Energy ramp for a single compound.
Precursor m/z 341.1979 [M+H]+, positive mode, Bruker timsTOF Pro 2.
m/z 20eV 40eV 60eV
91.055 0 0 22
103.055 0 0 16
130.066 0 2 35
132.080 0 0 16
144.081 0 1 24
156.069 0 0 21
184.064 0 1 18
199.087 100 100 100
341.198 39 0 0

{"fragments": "199.087 C12H11N2O+; 184.064 C11H8N2O+; 156.069 C10H8N2+; 91.055 C7H7+", "formula": "C19H24N4O2", "smiles": "c1cccc(C)c1-n1ncc(C(=O)N2CC3OCCN(C)C3C2)c1C", "name": "4-[(4aS,7aR)-4-methyl-octahydropyrrolo[3,4-b][1,4]oxazine-6-carbonyl]-5-methyl-1-(2-methylphenyl)-1H-pyrazole"}
